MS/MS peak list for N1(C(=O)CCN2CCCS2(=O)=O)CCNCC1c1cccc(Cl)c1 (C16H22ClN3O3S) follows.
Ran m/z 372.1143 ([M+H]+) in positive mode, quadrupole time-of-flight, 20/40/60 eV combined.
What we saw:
372.1149 (1.00), 134.0279 (0.94), 98.0608 (0.54), 219.0804 (0.47), 197.0844 (0.12),
154.0428 (0.11), 251.0947 (0.07), 234.0686 (0.07)
Ion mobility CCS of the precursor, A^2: 184.2
